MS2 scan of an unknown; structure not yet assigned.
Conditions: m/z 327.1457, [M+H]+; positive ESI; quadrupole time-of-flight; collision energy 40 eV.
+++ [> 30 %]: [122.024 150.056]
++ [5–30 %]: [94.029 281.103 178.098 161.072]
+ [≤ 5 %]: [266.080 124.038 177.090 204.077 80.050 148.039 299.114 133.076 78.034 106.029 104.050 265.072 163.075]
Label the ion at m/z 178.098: C9H12N3O+
Which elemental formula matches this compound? C17H18N4O3
Ring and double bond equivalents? 11
Translate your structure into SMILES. c12cc(NC(=O)c3cccnc3OCC)ccc1n(C)c(=O)n2C
